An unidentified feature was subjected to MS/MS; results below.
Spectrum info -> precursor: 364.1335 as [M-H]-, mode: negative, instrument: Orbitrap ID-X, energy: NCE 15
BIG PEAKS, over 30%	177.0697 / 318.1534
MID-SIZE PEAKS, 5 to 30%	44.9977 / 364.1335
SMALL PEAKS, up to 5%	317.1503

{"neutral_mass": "365.1409", "precursor_ion": "C17H22N3O4S-", "fragments": "177.0697 C6H13N2O2S-", "formula": "C17H23N3O4S", "rdbe": "8", "groups": "sulfonamide; urea; benzene ring; piperidine; furan", "smiles": "N(Cc1c(C)oc2ccccc12)C(=O)N1CCC(CS(N)(=O)=O)CC1"}
